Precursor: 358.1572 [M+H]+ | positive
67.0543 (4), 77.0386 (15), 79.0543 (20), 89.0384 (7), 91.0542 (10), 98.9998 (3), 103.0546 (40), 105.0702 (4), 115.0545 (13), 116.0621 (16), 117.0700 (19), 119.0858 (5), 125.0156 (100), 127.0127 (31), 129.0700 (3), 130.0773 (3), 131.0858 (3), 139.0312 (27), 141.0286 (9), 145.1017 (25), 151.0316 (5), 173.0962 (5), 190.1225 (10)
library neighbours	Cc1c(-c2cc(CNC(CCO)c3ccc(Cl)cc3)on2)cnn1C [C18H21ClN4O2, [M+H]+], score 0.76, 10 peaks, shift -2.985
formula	C21H24ClNO2
diagnostic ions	125.0156 = chlorobenzyl, 91.0542 = benzyl/tropylium, 77.0386 = phenyl
smiles	c1(Cl)ccc(C(CCO)NC(=O)C2C3C4CC5C6C4CC3C6C52)cc1
instrument	Bruker timsTOF Pro 2
collision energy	60 eV
ccs	187.1
